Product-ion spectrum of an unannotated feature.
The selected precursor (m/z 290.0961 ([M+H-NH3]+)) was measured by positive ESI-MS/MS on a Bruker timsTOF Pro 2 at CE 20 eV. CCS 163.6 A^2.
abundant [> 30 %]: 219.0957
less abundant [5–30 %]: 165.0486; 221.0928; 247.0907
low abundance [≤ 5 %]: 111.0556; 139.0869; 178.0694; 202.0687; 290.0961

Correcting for [M+H-NH3]+, the parent compound comes out at 290.0961 + 16.0193 = 306.1154 Da.
Filtering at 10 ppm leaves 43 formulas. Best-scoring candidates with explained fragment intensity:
C8H17F3N4O5 +0.9 ppm, 88%
C14H18N4O2S +1.1 ppm, 95%
C12H17F3N4S +9.1 ppm, 91%
Discriminating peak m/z 247.0907: C14H18N4O2S explains as C13H15N2OS+; C12H17F3N4S has no candidate.
Taking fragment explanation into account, C14H18N4O2S ranks highest (+1.1 ppm; RDBE 8).
Fragment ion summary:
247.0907 C13H15N2OS+, loss of isocyanic acid (CHNO)
219.0957 C12H15N2S+, loss of C2HNO2
165.0486 C8H9N2S+, loss of C6H7NO2
Q: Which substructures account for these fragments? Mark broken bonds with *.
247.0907 *C(=O)C(Sc1nc(C)cc(C)c1C#N)C(C)C
219.0957 *C(Sc1nc(C)cc(C)c1C#N)C(C)C
165.0486 *Sc1nc(C)cc(C)c1C#N
Assigned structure N(C(N)=O)C(=O)C(Sc1nc(C)cc(C)c1C#N)C(C)C; molecular formula C14H18N4O2S.
